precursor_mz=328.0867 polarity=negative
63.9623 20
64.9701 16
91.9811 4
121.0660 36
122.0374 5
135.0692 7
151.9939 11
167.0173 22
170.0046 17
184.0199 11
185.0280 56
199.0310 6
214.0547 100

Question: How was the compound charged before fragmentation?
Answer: [M-H]-
Question: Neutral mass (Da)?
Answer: 329.0933
Question: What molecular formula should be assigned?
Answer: C14H19NO6S
Question: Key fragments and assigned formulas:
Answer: 214.0547 C9H12NO3S-, 185.0280 C8H9O3S-, 170.0046 C7H6O3S-, 167.0173 C8H7O2S-, 151.9939 C7H4O2S-, 121.0660 C8H9O-, 64.9701 HO2S-, 63.9623 O2S-
Question: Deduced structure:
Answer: COc1ccc(S(=O)(=O)N(C)C2CCOC2)c(CC(=O)O)c1
Question: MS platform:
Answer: Orbitrap ID-X
Question: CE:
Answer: NCE 45%
